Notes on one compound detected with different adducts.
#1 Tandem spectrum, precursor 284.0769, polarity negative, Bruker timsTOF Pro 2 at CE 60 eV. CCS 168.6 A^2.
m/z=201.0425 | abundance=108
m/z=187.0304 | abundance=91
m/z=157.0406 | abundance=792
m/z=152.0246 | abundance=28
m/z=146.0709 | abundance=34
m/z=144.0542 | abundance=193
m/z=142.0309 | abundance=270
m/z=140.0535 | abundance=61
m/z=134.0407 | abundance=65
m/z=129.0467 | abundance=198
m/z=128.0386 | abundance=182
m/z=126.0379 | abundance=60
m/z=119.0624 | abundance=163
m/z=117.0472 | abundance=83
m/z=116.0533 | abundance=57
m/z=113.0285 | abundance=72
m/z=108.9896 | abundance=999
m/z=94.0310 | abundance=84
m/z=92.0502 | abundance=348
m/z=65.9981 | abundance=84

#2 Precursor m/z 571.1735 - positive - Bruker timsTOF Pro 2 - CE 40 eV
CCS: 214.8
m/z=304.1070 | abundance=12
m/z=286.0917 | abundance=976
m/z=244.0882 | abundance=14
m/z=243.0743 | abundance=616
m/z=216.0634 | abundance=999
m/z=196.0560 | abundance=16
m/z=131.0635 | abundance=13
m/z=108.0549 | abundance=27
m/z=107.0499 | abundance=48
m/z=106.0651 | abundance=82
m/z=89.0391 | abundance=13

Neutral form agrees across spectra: 285.0842 from 284.0769 as [M-H]-; 285.0831 from 571.1735 as [2M+H]+.
1. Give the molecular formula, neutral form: C11H10F3N5O
2. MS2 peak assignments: from the [M-H]- precursor, 108.9896 C3F3O-; 92.0502 C6H6N-
3. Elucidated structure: n1nn[nH]c1Cc1ccc(NC(=O)CC(F)(F)F)cc1
